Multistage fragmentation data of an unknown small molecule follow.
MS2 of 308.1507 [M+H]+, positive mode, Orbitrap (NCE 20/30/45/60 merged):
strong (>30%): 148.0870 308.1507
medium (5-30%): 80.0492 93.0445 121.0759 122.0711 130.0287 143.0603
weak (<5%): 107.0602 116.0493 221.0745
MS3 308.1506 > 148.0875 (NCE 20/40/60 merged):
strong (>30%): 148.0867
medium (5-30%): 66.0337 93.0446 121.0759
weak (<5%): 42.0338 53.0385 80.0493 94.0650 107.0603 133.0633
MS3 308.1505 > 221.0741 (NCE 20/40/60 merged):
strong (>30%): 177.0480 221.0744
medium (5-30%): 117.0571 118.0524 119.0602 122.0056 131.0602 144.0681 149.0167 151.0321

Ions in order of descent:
C17H18N5O+ -(C9H8N2O)-> C8H10N3+
Question: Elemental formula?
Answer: C17H17N5O
Question: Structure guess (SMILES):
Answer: C(=O)(c1ccc(C#N)cc1)N(C)C1CN(c2ccc(C)nn2)C1
